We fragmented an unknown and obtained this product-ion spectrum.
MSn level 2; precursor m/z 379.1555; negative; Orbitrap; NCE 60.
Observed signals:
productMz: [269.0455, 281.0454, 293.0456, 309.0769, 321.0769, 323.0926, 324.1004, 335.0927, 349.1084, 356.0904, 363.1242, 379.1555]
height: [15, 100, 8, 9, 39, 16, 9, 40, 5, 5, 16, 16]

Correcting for [M-H]-, the parent compound comes out at 379.1555 + 1.0073 = 380.1628 Da.
My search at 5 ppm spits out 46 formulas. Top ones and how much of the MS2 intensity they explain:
C16H29F5S2 -0.8 ppm, 98%
C19H20F4N4 +1.0 ppm, 98%
C23H24O5 +1.1 ppm, 98%
C24H28S2 -1.2 ppm, 98%
Although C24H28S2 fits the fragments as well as C23H24O5 does, the formula is C23H24O5 (+1.1 ppm, RDBE 12).
Diagnostic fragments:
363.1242 C22H19O5-, loss of CH4
324.1004 C19H16O5-, loss of C4H7
323.0926 C19H15O5-, loss of butene (C4H8)
309.0769 C18H13O5-, loss of C5H10
269.0455 C15H9O5-, loss of C8H14
Give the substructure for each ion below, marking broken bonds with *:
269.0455 *Cc1c(O)c(C*)c2oc3c(O)cccc3c(=O)c2c1O
Biosynthesis-based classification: Shikimates and Phenylpropanoids; Xanthones
Which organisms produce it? Garcinia mangostana, Garcinia nigrolineata, Garcinia speciosa, Garcinia morella and others
These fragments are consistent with 8-Desoxygartanin, C23H24O5 (c12oc3c(O)cccc3c(=O)c1c(O)c(CC=C(C)C)c(O)c2CC=C(C)C).
